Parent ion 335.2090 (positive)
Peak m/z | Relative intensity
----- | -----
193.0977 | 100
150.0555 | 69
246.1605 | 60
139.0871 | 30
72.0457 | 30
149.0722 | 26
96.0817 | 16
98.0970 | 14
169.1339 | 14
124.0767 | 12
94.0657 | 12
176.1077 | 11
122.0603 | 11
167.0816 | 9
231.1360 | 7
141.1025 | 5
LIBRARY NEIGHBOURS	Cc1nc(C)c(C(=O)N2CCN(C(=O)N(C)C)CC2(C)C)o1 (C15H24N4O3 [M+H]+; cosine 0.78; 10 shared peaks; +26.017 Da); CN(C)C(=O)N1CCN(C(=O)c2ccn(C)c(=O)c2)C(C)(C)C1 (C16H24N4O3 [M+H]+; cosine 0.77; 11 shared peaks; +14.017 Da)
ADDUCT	[M+H]+
NEUTRAL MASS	334.2005
FORMULA	C17H26N4O3
GROUPS	amide; urea; piperazine
SMILES	CN(C)C(=O)N1CCN(C(=O)c2noc3c2CCCC3)C(C)(C)C1
INSTRUMENT	Bruker timsTOF Pro 2
COLLISION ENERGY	40 eV
CCS	178.2
